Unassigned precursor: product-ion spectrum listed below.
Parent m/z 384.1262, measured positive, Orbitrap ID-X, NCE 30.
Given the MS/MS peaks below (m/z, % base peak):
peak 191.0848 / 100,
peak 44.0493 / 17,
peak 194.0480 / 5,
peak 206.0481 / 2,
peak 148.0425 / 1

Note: [M+H]+ assumed; M = 384.1262 - 1.0073 = 383.1189 Da.
Mass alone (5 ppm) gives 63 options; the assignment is C16H22ClN5O2S, error +1.7 ppm, RDBE 8.
Identify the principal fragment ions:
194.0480 C9H9ClN3+, loss of C7H14N2O2S
191.0848 C7H15N2O2S+, loss of C9H8ClN3
44.0493 C2H6N+, loss of C14H17ClN4O2S
Q: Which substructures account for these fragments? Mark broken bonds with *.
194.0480 *c1nnc(-c2ccc(Cl)cc2)n1C
191.0848 *CN1CCC(S(=O)(=O)NC)CC1
Identified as CNS(=O)(=O)C1CCN(Cc2nnc(-c3ccc(Cl)cc3)n2C)CC1 (molecular formula C16H22ClN5O2S).
